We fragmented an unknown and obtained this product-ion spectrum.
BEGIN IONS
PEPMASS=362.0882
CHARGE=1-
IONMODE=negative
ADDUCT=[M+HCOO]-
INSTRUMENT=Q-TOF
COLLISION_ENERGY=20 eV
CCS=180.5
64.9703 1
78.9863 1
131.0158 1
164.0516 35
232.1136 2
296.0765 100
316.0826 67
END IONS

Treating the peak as [M+HCOO]- leaves a neutral of 362.0882 - 44.9982 = 317.0900 Da.
Mass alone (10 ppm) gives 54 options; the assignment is C14H17F2NO3S, error +0.9 ppm, RDBE 6.
Assign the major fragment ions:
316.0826 C14H16F2NO3S-, loss of formic acid from the adduct (CH2O2)
296.0765 C14H15FNO3S-, loss of CH3FO2
164.0516 C9H7FNO-, loss of C6H11FO4S
Conclusion: 3-(2,5-difluorophenyl)-N-[(1,1-dioxo-1lambda6-thiolan-3-yl)methyl]propanamide, C14H17F2NO3S, O=C(CCc1cc(F)ccc1F)NCC1CCS(=O)(=O)C1.
Similar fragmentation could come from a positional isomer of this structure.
